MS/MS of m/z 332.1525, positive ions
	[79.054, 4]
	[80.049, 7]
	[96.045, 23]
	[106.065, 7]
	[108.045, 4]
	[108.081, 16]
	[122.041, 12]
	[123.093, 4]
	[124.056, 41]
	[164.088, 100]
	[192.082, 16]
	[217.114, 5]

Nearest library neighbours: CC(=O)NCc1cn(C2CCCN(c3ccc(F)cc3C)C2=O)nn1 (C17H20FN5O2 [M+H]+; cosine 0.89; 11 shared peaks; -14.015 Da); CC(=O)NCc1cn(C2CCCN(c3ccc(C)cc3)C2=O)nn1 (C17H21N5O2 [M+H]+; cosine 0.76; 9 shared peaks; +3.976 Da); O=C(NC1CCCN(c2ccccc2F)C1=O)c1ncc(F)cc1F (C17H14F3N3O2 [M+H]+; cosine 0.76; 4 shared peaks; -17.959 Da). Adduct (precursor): [M+H]+. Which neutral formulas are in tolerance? C13H27F2NO2S2 (+0.3 ppm), C10H26ClN5O3S (+2.2 ppm), C16H18FN5O2 (+2.3 ppm), C19H17N5O (+5.8 ppm), C14H26N3O2PS (-9.4 ppm); 47 CHNOPSFCl formulas within 10 ppm. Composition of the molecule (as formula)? C16H18FN5O2. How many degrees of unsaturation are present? 10. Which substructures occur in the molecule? amide, lactam, benzene ring, aryl fluoride. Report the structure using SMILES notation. CC(=O)NCc1cn(C2CCCN(c3cccc(F)c3)C2=O)nn1. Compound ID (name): N-({1-[1-(3-fluorophenyl)-2-oxopiperidin-3-yl]-1H-1,2,3-triazol-4-yl}methyl)acetamide. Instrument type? Bruker timsTOF Pro 2. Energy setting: 40 eV. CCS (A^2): 181.1.
